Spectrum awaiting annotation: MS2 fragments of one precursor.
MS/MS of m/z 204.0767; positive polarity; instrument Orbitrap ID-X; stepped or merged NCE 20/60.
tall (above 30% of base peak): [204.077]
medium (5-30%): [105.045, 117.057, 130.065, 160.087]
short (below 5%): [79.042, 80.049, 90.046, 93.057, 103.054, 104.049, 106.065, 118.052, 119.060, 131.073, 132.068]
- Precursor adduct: [M+H]+
- Parent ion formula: C10H10N3O2+
- Which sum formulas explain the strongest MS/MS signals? 160.087 C9H10N3+
- Deduce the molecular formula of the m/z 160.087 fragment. C9H10N3+
- Which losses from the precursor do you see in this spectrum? CO2 (carbon dioxide) to 160.087
- Which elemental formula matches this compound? C10H9N3O2
- Please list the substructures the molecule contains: carboxylic acid; pyridine; pyrazole
- Which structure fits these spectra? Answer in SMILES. Cn1nc(-c2ccncc2)cc1C(=O)O
